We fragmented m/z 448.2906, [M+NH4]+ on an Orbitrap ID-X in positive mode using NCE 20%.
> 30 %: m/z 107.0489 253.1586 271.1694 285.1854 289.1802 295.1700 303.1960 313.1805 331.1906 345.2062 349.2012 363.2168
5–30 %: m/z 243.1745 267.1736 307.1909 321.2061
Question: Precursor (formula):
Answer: C22H42NO8+
Question: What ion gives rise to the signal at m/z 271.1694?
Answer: C18H23O2+
Question: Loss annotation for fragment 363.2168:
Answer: CH11NO3
Question: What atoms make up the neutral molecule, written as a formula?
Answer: C22H38O8
Question: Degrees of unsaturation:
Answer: 4
Question: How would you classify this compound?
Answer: Organooxygen compounds / Carbohydrates and carbohydrate conjugates
Question: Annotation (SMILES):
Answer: COC1OC(OC)C(O)(CCC2(C)C(C)CCC3(C)C2CC(O)C(O)C32CO2)C1O
